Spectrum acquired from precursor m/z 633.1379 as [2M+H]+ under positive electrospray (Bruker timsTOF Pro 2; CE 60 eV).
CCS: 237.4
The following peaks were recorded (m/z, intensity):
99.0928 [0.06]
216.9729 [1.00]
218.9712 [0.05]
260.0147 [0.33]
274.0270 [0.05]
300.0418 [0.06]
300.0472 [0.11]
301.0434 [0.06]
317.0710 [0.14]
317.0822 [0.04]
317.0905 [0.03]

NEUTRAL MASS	316.0648
FORMULA	C13H17ClN2O3S
NAME	1-(2-chloro-5-methanesulfonylbenzoyl)-2-methylpiperazine
SMILES	CC1CNCCN1C(=O)c1cc(S(C)(=O)=O)ccc1Cl
